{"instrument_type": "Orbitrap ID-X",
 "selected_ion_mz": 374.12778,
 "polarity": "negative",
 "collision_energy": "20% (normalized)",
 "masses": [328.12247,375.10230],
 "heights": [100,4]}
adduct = [M+HCOO]-
formula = C15H23NO5S
smiles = COc1cc(C)c(C)cc1S(=O)(=O)NCC1(O)CCOCC1
